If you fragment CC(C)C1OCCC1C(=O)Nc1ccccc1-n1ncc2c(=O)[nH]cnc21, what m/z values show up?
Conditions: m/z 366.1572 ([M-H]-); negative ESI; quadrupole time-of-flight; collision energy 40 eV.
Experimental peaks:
mass: 132.0568 y: 82, mass: 156.0569 y: 320, mass: 182.0360 y: 28, mass: 183.0673 y: 27 label: C10H7N4-, mass: 225.0649 y: 29, mass: 226.0737 y: 999 label: C11H8N5O-, mass: 366.1590 y: 366 label: C19H20N5O3-
CCS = 187.4
